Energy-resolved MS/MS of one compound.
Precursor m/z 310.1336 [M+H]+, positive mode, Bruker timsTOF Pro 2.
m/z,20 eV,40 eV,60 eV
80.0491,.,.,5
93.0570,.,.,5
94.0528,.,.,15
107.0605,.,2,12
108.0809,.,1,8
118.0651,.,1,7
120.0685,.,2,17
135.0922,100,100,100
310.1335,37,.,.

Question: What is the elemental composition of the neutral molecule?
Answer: C13H19N5O2S
Question: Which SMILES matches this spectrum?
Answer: Cc1nc(S(=O)(=O)NCc2cn3c(n2)CCCC3)cn1C
